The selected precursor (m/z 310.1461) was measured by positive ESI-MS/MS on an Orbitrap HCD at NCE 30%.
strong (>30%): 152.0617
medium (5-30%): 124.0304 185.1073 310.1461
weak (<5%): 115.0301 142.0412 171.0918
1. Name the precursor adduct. [M+H]+
2. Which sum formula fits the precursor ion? C17H17FN5+
3. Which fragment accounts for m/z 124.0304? C5H3FN3+
4. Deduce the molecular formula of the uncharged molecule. C17H16FN5
5. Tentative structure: Fc1cnc(N2CC(n3c(C4CC4)nc4ccccc43)C2)nc1
